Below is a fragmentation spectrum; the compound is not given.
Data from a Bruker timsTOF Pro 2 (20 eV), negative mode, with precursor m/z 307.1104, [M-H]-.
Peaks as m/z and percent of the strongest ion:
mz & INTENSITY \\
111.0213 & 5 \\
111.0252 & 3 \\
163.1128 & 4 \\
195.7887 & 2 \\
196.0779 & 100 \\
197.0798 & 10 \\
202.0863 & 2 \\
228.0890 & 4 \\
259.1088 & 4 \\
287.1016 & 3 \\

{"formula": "C15H17FN2O4", "smiles": "c1ccc(F)c(C(=O)N(CCC)C2CC(=O)N(C)C2=O)c1O"}
